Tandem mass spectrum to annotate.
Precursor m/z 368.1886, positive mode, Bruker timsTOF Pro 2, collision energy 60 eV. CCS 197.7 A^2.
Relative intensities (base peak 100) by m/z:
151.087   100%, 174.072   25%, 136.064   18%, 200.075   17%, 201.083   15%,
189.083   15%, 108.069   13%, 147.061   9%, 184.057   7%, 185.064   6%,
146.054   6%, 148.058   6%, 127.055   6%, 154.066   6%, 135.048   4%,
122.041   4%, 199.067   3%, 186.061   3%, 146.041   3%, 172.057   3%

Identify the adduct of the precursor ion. [M+H]+
Elemental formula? C20H22FN5O
2D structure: n1c(C(=O)N2CCc3c(ncn3-c3ccc(F)cc3)C2)cc(C(C)C)n1C
